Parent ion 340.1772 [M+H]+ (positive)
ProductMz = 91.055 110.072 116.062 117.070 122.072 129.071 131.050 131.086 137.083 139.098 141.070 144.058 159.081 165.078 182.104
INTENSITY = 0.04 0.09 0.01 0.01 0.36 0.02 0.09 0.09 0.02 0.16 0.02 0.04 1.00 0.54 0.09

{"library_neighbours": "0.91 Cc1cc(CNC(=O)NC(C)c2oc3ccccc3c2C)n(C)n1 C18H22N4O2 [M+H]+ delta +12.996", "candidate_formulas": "C9H23FN9O2P (+0.8 ppm), C18H21N5O2 (+1.2 ppm), C16H26N3O3P (-3.7 ppm); 33 CHNOPSFCl formulas within 10 ppm", "formula": "C18H21N5O2", "fragments": "182.104 C7H12N5O+; 165.078 C7H9N4O+; 159.081 C11H11O+; 139.098 C6H11N4+; 131.086 C10H11+; 131.050 C9H7O+; 122.072 C6H8N3+; 110.072 C5H8N3+", "name": "1-[1-(3-methyl-1-benzofuran-2-yl)ethyl]-3-({5H,6H,7H-pyrrolo[2,1-c][1,2,4]triazol-3-yl}methyl)urea", "smiles": "Cc1c(C(C)NC(=O)NCc2nnc3n2CCC3)oc2ccccc12", "instrument": "Bruker timsTOF Pro 2", "collision_energy": "40 eV", "ccs": "176.6"}
